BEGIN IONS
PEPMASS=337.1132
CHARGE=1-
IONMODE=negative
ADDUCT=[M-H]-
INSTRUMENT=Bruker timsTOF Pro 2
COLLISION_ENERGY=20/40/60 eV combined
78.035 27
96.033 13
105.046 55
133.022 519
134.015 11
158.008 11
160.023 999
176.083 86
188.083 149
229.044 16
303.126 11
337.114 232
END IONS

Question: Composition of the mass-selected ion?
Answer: C18H17N4OS-
Question: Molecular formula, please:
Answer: C18H18N4OS
Question: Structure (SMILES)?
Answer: CC(NC(=O)NCc1ccncc1)c1nc(-c2ccccc2)cs1
